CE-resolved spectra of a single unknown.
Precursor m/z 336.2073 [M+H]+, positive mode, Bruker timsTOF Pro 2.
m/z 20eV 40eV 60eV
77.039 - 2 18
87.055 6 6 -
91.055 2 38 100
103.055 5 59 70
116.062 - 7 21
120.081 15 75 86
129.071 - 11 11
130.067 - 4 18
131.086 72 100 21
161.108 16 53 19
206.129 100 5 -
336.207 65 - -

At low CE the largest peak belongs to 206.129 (C11H16N3O+); by high CE, 91.055 (C7H7+) is largest.
FRAGMENTS	206.129 C11H16N3O+, 161.108 C10H13N2+, 131.086 C10H11+, 130.067 C9H8N+, 129.071 C10H9+, 120.081 C8H10N+, 116.062 C9H8+, 103.055 C8H7+
FORMULA	C21H25N3O
SMILES	c1ccccc1C1(NC(=O)CN2CCC(c3ccncc3)C2)CCC1
